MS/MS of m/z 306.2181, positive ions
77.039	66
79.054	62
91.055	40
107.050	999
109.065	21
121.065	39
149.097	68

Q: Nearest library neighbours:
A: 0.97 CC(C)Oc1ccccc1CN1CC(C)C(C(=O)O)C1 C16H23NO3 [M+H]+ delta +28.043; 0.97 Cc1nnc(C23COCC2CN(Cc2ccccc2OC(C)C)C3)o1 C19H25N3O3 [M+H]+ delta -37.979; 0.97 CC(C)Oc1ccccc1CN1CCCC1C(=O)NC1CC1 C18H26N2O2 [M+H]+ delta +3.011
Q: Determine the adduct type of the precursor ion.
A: [M+H]+
Q: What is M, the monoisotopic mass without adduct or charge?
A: 305.2103
Q: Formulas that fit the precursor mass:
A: C10H27N9S (-0.6 ppm), C17H27N3O2 (+1.6 ppm), C14H28FN3O3 (-2.1 ppm), C10H24FN9O (+6.7 ppm), C15H26F3N3 (+9.6 ppm); 9 CHNOPSFCl formulas within 10 ppm
Q: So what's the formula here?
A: C17H27N3O2
Q: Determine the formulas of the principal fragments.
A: 149.097 C10H13O+, 121.065 C8H9O+, 107.050 C7H7O+, 91.055 C7H7+, 79.054 C6H7+, 77.039 C6H5+
Q: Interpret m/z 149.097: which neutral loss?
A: C7H15N3O
Q: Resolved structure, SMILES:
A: C1(CNC(N)=O)CCCCN1Cc1ccccc1OC(C)C
Q: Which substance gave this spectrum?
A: [(1-{[2-(propan-2-yloxy)phenyl]methyl}piperidin-2-yl)methyl]urea
Q: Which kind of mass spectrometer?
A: Bruker timsTOF Pro 2
Q: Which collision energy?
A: 40 eV
Q: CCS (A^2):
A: 170.1
